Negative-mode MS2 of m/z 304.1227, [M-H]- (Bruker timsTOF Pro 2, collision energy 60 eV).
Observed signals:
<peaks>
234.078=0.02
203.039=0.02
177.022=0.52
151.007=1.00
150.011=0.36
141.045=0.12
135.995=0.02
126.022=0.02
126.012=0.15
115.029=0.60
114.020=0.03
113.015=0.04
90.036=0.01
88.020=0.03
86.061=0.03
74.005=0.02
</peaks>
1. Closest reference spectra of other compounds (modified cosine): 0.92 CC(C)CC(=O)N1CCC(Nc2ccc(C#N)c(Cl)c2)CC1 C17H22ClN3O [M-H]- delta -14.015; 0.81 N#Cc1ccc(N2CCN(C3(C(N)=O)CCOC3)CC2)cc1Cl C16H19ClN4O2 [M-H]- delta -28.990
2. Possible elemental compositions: C16H20ClN3O (+1.6 ppm), C13H21ClFN3O2 (-2.2 ppm), C11H17F6N3 (-8.8 ppm); 31 CHNOPSFCl formulas within 10 ppm
3. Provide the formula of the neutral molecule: C16H20ClN3O
4. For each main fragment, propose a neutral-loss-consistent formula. 177.022 C9H6ClN2-, 151.007 C7H4ClN2-, 115.029 C7H3N2-
5. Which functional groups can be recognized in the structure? amide, aniline nitrogen, nitrile, benzene ring, piperidine, aryl chloride
6. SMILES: CCCC(=O)N1CCC(Nc2cccc(Cl)c2C#N)CC1
